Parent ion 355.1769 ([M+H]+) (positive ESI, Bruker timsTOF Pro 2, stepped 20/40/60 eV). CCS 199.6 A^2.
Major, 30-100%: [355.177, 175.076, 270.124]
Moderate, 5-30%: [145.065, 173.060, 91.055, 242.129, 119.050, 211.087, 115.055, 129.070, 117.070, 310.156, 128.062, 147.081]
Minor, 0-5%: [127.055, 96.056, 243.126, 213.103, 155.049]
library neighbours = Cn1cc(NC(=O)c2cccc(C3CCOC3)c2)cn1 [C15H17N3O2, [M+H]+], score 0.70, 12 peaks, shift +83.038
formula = C19H22N4O3
fragments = 270.124 C15H16N3O2+; 175.076 C11H11O2+; 173.060 C11H9O2+; 145.065 C10H9O+; 91.055 C7H7+
diagnostic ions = 91.055 = benzyl/tropylium
smiles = O=C(Cn1cc(NC(=O)c2cccc(C3CCOC3)c2)cn1)NC1CC1
